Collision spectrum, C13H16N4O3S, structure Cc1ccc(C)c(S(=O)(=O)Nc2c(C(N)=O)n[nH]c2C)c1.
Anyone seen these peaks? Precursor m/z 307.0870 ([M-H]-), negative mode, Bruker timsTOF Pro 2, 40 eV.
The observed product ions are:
<moz>63.9627 105.0708 121.0658 169.0327</moz>
<y>19 72 5 100</y>
<ann>"O2S-" "C8H9-" "" "C8H9O2S-"</ann>
CCS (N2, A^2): 166.0
